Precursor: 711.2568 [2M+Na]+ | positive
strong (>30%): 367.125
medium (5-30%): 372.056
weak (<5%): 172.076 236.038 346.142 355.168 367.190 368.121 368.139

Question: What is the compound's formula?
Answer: C16H19F3N2O3
Question: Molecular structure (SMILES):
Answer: CC(C)(O)C(=O)NC1CC(=O)N(Cc2ccccc2C(F)(F)F)C1
Question: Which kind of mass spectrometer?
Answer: Bruker timsTOF Pro 2
Question: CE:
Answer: 60 eV
Question: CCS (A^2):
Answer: 248.4
